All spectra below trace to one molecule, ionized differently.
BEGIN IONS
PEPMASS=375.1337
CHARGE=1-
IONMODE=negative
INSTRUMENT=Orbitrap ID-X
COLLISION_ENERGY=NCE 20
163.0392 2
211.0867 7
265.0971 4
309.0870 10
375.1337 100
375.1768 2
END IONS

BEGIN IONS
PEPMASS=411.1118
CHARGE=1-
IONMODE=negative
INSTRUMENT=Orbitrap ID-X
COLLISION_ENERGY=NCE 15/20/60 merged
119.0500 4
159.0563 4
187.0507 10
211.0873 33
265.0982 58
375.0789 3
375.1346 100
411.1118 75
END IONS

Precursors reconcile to 376.1410 from 375.1337 as [M-H]-, 376.1424 from 411.1118 as [M+Cl]-.
1. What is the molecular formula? C22H20N2O4
2. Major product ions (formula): from the [M+Cl]- precursor, 375.1346 C22H19N2O4-, 265.0982 C16H13N2O2-, 211.0873 C13H11N2O-, 159.0563 C9H7N2O-, 119.0500 C8H7O-
3. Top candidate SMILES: O=C(Nc1cccc(NC(=O)C2C3CC4OC(=O)C2C4C3)c1)c1ccccc1
